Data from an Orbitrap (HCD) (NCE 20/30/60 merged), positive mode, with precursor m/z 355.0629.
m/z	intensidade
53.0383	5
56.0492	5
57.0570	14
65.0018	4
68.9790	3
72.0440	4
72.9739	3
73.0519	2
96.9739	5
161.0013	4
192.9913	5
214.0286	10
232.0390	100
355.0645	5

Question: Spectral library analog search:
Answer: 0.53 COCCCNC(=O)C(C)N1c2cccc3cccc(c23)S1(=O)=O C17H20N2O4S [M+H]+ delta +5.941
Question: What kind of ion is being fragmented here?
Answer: [M+H]+
Question: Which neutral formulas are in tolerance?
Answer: C14H15ClN4O3S (+0.8 ppm), C17H16F2O2S2 (-1.0 ppm), C9H20FO9PS (+1.9 ppm), C10H5F3N10O2 (+2.0 ppm), C12H16F6OS2 (+2.7 ppm); 75 CHNOPSFCl formulas within 5 ppm
Question: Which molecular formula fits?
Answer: C14H15ClN4O3S
Question: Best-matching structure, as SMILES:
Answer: Cc1ccc(Cl)cc1NC(=O)c1cc2n(n1)CCN(C)S2(=O)=O
